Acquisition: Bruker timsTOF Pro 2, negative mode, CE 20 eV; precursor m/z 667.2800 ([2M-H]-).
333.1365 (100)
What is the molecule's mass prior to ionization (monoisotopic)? 334.1441
Neutral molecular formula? C16H19FN4O3
Major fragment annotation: 333.1365 C16H18FN4O3-
Double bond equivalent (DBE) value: 9
